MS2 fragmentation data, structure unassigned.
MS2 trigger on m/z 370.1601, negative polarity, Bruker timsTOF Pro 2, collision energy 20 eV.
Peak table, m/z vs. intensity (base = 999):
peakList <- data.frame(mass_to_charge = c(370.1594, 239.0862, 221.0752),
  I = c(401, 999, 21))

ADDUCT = [M-H]-
NEUTRAL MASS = 371.1667
PRECURSOR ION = C20H24N3O2S-
FRAGMENTS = 239.0862 C11H15N2O2S-
FORMULA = C20H25N3O2S
RDBE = 10
GROUPS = aniline nitrogen; sulfonamide; benzene ring; pyrrolidine
SMILES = c1ccc2c(c1)CN(S(=O)(=O)NCC1CCN(c3ccccc3)C1)CC2
NAME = N-[(1-phenylpyrrolidin-3-yl)methyl]-1,2,3,4-tetrahydroisoquinoline-2-sulfonamide
